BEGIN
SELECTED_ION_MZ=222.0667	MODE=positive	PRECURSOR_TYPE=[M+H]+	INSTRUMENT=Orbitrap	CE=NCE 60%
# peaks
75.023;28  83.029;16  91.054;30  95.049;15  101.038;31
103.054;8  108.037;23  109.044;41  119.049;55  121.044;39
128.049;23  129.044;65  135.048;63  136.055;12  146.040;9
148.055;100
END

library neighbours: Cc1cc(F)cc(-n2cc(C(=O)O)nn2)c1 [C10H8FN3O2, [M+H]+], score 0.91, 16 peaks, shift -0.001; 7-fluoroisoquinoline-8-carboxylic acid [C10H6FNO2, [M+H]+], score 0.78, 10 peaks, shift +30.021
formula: C10H8FN3O2
groups: carboxylic acid, benzene ring, aryl fluoride
smiles: Cc1cc(F)ccc1-n1cc(C(=O)O)nn1
